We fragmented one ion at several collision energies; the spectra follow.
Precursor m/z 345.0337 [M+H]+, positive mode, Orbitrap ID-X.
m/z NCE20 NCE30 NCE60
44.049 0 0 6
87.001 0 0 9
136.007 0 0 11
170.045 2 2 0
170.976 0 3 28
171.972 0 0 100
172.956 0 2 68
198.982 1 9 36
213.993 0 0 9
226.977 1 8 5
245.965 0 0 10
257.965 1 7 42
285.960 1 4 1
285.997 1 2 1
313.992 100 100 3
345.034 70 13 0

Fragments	313.992 C12H10Cl2N3OS+; 257.965 C9H6Cl2N3S+; 245.965 C8H6Cl2N3S+
Formula	C13H14Cl2N4OS
Smiles	O=C(CSc1nnc(-c2ccc(Cl)cc2Cl)n1CC)NC
